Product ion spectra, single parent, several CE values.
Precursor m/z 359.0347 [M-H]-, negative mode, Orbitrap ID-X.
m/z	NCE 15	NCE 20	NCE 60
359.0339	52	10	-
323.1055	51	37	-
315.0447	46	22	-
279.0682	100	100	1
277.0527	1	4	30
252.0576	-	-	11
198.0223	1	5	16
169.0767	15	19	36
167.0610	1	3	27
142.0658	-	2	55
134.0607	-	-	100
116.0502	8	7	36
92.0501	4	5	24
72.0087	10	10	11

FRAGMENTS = 315.0447 C17H13Cl2N2-; 279.0682 C17H12ClN2-; 277.0527 C17H10ClN2-; 252.0576 C16H11ClN-; 169.0767 C11H9N2-; 167.0610 C11H7N2-; 142.0658 C10H8N-; 116.0502 C8H6N-
FORMULA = C18H14Cl2N2O2
CLASS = Alkaloids and derivatives / Harmala alkaloids
SMILES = c12ccccc1c1c([nH]2)C(c2ccc(Cl)cc2Cl)NC(C(=O)O)C1
NAME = GNF-Pf-4188
